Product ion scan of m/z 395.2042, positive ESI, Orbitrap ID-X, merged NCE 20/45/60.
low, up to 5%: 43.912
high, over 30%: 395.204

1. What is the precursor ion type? [M+Na]+
2. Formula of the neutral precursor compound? C19H32O7
